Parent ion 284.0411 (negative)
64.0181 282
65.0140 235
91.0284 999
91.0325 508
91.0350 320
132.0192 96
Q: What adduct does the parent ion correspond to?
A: [M-H]-
Q: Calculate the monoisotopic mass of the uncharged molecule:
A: 285.0480
Q: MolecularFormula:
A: C12H10ClF2N3O
Q: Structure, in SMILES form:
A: FC1(F)CC(Nc2nnc(-c3cccc(Cl)c3)o2)C1
Q: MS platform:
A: Bruker timsTOF Pro 2
Q: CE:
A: 60 eV
Q: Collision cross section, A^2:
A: 162.3
